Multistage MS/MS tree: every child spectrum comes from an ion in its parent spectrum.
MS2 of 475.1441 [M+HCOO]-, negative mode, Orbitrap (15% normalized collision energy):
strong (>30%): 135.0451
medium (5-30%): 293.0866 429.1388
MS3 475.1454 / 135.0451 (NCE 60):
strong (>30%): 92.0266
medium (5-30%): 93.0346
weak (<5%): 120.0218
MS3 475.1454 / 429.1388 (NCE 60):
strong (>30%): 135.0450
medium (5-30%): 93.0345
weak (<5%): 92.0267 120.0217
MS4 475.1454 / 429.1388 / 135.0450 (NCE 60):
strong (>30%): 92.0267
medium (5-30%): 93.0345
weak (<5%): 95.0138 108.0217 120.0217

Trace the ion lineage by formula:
C20H27O13-, minus C12H20O11 gives C8H7O2-
C20H27O13-, minus CH2O2 gives C19H25O11-, minus C11H18O9 gives C8H7O2-
FORMULA: C19H26O11
CLASS: Organooxygen compounds / Carbohydrates and carbohydrate conjugates
NAME: Bungeiside C
SMILES: CC(=O)c1ccc(OC2OC(COC3OCC(O)C(O)C3O)C(O)C(O)C2O)cc1
MAIN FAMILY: Asteraceae
